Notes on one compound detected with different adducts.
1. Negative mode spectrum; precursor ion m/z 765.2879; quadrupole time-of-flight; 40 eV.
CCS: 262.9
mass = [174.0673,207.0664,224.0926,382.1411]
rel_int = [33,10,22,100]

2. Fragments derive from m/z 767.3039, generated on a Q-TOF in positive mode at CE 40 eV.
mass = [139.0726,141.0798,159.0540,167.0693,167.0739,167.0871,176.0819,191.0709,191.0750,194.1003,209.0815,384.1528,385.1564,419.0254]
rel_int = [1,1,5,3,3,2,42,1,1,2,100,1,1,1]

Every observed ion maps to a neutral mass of 383.1476 from 765.2879 as [2M-H]-; 383.1483 from 767.3039 as [2M+H]+.
Q: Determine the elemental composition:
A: C20H21N3O5
Q: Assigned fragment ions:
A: from the [2M-H]- precursor, 382.1411 C20H20N3O5-; 224.0926 C11H14NO4-; 207.0664 C11H11O4-; 174.0673 C9H8N3O-
Q: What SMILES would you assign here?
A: c1cccc2[nH]nc(CC(=O)NC(CC(=O)O)c3ccc(OC)c(OC)c3)c12
